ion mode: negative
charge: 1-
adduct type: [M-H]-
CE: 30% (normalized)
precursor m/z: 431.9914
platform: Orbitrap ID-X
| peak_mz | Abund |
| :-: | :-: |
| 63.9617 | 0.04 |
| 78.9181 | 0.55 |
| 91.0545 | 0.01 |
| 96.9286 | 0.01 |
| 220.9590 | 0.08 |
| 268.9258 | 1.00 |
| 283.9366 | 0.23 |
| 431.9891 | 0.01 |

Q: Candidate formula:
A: C19H16BrNO4S
Q: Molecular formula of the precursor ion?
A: C19H15BrNO4S-
Q: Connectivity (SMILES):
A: O=C(O)C(Cc1ccccc1)NS(=O)(=O)c1ccc(Br)c2ccccc12
